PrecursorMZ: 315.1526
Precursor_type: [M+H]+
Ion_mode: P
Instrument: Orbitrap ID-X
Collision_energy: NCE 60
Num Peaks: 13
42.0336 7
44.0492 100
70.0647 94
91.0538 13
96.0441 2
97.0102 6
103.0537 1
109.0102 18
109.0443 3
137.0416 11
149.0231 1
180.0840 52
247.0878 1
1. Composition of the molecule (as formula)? C18H22N2OS
2. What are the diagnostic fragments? 91.0538 = benzyl/tropylium
3. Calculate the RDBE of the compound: 9
4. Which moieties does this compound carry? amide, tertiary amine, benzene ring, piperidine, thiophene
5. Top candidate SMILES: O=C(CN1CCC(c2cccs2)CC1)NCc1ccccc1
